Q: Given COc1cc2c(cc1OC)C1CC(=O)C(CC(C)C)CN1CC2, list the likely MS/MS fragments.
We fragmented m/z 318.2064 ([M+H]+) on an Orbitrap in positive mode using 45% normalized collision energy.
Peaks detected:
Strong, above 30% of base peak	165.0912	191.1069	206.1180	220.1338
Medium, 5-30%	160.0883	177.0914	192.1021	318.2073
